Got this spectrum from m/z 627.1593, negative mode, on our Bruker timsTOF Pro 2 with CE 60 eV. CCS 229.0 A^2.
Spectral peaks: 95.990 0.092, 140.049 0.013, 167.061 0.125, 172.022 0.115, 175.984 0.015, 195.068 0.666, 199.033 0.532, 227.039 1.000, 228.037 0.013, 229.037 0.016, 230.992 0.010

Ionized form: [2M-H]-
What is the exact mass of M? 314.0837
Which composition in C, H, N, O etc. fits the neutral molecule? C15H14N4O2S
DBE: 11
In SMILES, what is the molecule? CC(CSc1ccc2nnc(-c3ccccc3)n2n1)C(=O)O
